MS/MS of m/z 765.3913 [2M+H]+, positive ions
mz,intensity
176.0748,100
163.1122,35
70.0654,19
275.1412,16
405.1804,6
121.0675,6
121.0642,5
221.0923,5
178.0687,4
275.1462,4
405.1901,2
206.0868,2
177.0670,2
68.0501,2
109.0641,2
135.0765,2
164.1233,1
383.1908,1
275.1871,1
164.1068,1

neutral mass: 382.1926
formula: C19H30N2O4S
groups: amide, methoxy, sulfonamide, benzene ring, pyrrolidine
name: N-[2-(4-methoxyphenyl)-2-methylpropyl]-1-(propane-1-sulfonyl)pyrrolidine-2-carboxamide
smiles: CCCS(=O)(=O)N1CCCC1C(=O)NCC(C)(C)c1ccc(OC)cc1
instrument: Bruker timsTOF Pro 2
collision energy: 60 eV
ccs: 274.6
